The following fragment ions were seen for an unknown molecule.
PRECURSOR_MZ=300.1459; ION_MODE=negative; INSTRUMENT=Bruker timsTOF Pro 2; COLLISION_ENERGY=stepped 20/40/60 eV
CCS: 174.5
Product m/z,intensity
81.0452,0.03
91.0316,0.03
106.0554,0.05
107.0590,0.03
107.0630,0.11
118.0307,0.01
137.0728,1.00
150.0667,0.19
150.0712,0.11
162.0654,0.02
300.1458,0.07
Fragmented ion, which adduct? [M-H]-
Provide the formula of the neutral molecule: C15H19N5O2
Assigned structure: Cc1ncc(C(=O)NCC2CCOC2c2cn[nH]c2)c(C)n1
